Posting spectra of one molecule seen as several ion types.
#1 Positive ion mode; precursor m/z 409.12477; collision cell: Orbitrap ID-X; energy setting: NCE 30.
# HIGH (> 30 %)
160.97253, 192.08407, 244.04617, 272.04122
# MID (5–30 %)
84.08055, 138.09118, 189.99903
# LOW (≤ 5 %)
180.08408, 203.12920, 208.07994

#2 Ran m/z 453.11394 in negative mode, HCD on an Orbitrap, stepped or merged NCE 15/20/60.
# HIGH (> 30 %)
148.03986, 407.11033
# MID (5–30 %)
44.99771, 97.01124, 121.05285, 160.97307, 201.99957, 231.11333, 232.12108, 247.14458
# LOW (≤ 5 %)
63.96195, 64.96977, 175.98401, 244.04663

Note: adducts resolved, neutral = 408.1175 from 409.12477 as [M+H]+, 408.1157 from 453.11394 as [M+HCOO]-.
FORMULA: C19H24N2O4S2
FRAGMENTS: from the [M+HCOO]- precursor, 407.11033 C19H23N2O4S2-; 247.14458 C14H19N2O2-; 148.03986 C8H6NO2-; 121.05285 C7H7NO-; 97.01124 C5H5S-
SMILES: COc1ccc(NC(=O)C2CCCN(S(=O)(=O)c3ccc(C)s3)C2)cc1C
